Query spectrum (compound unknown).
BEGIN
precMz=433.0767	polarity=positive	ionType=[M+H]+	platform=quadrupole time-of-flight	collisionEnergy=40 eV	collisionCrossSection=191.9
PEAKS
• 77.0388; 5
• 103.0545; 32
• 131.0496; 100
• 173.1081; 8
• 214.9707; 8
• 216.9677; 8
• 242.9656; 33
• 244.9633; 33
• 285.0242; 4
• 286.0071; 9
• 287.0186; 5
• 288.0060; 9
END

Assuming [M+H]+, subtracting the adduct gives 433.0767 - 1.0073 = 432.0694 Da for the neutral.
Allowing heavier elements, C20H21BrN2O4 fits at +2.2 ppm (RDBE 11).
Candidate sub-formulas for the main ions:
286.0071 C11H13BrNO3+, loss of C9H9NO
242.9656 C9H8BrO3+, loss of C11H14N2O
214.9707 C8H8BrO2+, loss of C12H14N2O2
173.1081 C11H13N2+, loss of C9H9BrO4
131.0496 C9H7O+, loss of C11H15BrN2O3
103.0545 C8H7+, loss of C12H15BrN2O4
77.0388 C6H5+, loss of C14H17BrN2O4; phenyl
Which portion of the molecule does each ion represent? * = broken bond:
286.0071 *CCN(*)C(=O)c1cc(OC)c(Br)c(OC)c1
242.9656 *C(=O)c1cc(OC)c(Br)c(OC)c1
214.9707 *c1cc(OC)c(Br)c(OC)c1
131.0496 *C(=O)CC(*)c1ccccc1
The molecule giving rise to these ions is c1c(C(=O)N2CCNC(=O)CC2c2ccccc2)cc(OC)c(Br)c1OC (C20H21BrN2O4).
